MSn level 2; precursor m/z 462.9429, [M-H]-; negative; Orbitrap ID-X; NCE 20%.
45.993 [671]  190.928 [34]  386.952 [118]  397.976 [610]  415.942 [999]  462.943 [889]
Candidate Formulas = C14H5FO17 (-1.9 ppm), C21H6FN2O4PS2 (+2.4 ppm), C13H4Cl2F6N4O4 (-2.6 ppm), C13H3F3N4O10S (-4.4 ppm), C15H6ClF4N4O3PS (-4.6 ppm); 162 CHNOPSFCl formulas within 5 ppm
Formula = C13H4Cl2F6N4O4
Class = Trifluoromethylbenzenes
Smiles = O=[N+]([O-])c1cc(C(F)(F)F)c(Cl)c([N+](=O)[O-])c1Nc1ncc(C(F)(F)F)cc1Cl
Name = Fluazinam
